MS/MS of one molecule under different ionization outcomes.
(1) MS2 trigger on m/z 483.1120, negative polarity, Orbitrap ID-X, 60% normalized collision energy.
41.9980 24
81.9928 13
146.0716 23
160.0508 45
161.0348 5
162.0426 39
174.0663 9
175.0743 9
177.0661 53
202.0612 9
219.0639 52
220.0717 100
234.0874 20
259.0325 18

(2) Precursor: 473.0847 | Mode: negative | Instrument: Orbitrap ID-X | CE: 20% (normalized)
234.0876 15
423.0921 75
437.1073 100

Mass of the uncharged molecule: 438.1138 from 483.1120 as [M+HCOO]-; 438.1153 from 473.0847 as [M+Cl]-.
Formula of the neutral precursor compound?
C19H17F3N4O5
Main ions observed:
from the [M+HCOO]- precursor, 234.0874 C11H12N3O3-; 220.0717 C10H10N3O3-; 160.0508 C8H6N3O-; 146.0716 C8H8N3-; 41.9980 CNO-
Tentative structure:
COc1c(C)cnc2c1c(=O)n(CC(=O)Nc1ccc(OC(F)(F)F)cc1)c(=O)n2C
